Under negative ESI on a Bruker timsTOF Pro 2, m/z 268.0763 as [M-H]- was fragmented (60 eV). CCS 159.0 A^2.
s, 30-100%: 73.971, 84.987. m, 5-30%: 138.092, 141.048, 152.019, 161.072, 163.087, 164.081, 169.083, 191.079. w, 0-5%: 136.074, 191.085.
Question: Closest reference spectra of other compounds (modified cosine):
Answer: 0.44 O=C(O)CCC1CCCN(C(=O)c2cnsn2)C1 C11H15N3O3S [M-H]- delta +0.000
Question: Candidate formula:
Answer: C11H15N3O3S
Question: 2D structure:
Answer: O=C(O)CCC1CCCCN1C(=O)c1cnsn1
